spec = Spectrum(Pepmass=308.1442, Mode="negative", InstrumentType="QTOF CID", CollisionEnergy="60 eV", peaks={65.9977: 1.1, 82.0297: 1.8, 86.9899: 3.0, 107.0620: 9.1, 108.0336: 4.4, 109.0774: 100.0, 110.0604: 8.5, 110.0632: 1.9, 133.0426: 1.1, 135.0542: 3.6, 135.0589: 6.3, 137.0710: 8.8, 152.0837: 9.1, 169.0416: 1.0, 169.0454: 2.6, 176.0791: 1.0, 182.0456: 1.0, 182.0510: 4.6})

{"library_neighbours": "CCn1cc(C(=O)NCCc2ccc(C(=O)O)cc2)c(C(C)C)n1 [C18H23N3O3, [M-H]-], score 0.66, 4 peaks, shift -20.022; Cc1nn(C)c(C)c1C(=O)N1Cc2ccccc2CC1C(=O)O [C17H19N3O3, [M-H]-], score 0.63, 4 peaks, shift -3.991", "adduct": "[M-H]-", "candidate_formulas": "C23H19N (-0.9 ppm), C15H23N3O2S (+1.2 ppm), C16H24NO3P (+6.8 ppm), C15H20FN3O3 (+8.4 ppm); 27 CHNOPSFCl formulas within 10 ppm", "formula": "C15H23N3O2S", "fragments": "182.0510 C8H10N2OS-; 137.0710 C7H9N2O-; 110.0604 C6H8NO-; 109.0774 C6H9N2-; 107.0620 C6H7N2-", "smiles": "CCCc1cc(O)nc(SC(C)C(=O)NC2CCCC2)n1"}
